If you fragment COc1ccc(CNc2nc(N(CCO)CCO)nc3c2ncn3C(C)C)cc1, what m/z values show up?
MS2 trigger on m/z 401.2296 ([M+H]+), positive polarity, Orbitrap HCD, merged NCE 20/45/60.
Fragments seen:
121.0647 100 (C8H9O+) | 401.2297 21 (C20H29N6O3+) | 293.1729 6 (C13H21N6O2+) | 233.1158 3 | 189.0891 3 (C8H9N6+) | 91.0543 3 (C7H7+) | 251.1264 2 | 95.0492 2 (C6H7O+)
